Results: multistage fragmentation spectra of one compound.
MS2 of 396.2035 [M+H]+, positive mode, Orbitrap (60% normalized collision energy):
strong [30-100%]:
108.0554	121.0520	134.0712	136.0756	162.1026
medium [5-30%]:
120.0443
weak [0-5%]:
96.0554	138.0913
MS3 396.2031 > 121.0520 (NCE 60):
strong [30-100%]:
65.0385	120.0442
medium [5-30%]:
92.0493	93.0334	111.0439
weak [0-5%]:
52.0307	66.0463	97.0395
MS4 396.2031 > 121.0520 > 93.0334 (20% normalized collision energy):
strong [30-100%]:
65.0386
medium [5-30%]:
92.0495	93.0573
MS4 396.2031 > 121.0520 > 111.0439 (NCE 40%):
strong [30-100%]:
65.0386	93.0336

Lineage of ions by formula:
C21H26N5O3+ -(C14H19N4O2)-> C7H7NO+ -(CH2N)-> C6H5O+
Question: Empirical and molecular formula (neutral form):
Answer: C21H25N5O3
Question: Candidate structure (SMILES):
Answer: COc1ccccc1N1CC(C(=O)NC2CCCN(c3ncccn3)C2)CC1=O
